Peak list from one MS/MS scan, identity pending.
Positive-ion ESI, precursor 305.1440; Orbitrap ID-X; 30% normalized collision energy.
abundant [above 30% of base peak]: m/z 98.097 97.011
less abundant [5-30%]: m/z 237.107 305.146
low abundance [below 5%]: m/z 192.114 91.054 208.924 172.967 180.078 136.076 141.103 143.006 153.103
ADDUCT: [M+H]+
FORMULA: C15H20N4OS
GROUPS: urea; piperidine; thiophene; imidazole
SMILES: O=C(NCc1cccs1)N1CCC(Cn2ccnc2)CC1
